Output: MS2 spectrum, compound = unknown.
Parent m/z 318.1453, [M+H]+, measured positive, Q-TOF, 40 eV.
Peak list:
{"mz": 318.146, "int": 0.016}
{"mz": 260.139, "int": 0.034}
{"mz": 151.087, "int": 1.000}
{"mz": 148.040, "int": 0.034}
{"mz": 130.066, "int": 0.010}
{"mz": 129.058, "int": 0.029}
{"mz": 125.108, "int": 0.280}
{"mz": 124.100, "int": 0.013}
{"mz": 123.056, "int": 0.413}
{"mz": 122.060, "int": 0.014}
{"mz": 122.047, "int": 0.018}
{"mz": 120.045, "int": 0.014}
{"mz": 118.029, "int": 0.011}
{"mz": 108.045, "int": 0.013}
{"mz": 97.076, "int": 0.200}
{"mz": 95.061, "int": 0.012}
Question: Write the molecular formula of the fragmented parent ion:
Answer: C16H20N3O4+
Question: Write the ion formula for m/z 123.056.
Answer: C6H7N2O+
Question: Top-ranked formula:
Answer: C16H19N3O4
Question: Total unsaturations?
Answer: 9
Question: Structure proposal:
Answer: CCn1nc(C)c(C(=O)Nc2cccc(OCC(=O)O)c2)c1C
Question: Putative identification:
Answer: 2-[3-(1-ethyl-3,5-dimethyl-1H-pyrazole-4-amido)phenoxy]acetic acid
